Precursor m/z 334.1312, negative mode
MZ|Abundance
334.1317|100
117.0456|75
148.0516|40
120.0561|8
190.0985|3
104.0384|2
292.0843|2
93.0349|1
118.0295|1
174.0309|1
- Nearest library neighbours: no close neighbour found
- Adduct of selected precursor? [M-H]-
- Uncharged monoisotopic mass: 335.1382
- What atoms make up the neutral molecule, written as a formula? C18H17N5O2
- Inferred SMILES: CC(C)n1nc(-c2ccco2)cc1NC(=O)c1cnn2ccccc12
- Instrument: Bruker timsTOF Pro 2
- Collision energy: stepped 20/40/60 eV
- CCS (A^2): 186.1
